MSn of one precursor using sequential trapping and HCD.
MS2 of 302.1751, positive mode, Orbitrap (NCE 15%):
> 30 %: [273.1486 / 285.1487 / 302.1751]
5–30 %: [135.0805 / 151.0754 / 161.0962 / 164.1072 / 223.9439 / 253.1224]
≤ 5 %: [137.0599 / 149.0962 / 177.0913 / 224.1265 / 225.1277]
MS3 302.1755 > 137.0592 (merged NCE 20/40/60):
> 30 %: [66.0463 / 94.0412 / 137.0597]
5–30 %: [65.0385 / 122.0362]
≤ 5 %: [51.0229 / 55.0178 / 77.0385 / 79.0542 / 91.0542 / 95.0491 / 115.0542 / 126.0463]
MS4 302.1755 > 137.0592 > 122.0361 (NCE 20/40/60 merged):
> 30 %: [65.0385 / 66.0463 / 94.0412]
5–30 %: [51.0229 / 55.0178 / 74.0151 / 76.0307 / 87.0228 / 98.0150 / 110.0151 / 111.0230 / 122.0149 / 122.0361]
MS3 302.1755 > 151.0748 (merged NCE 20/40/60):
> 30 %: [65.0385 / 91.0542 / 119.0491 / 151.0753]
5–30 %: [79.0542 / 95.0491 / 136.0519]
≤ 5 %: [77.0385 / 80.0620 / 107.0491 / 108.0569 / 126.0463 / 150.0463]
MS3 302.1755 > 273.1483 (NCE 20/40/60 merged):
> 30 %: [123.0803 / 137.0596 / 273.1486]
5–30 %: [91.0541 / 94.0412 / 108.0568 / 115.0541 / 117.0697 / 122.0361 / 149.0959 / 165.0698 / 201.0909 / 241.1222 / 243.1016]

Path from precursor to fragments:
C18H24NO3+ -(C10H15NO)-> C8H9O2+ -(CH3)-> C7H6O2+
C18H24NO3+ -(C9H13NO)-> C9H11O2+
C18H24NO3+ -(CH3N)-> C17H21O3+
- What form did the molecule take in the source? [M+H]+
- MolecularFormula: C18H23NO3
- SMILES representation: COC1=CCC2=C(CCNC2Cc2ccc(O)c(OC)c2)C1
